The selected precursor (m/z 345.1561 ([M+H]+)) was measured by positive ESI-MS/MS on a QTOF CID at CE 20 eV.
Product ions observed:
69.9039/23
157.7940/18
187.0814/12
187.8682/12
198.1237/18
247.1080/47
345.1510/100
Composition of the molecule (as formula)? C17H20N4O4
What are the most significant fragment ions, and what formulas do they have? 247.1080 C13H15N2O3+
Proposed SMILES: Cn1cc(OC2COCC2NC(=O)c2cc(C3CC3)[nH]c(=O)c2)cn1
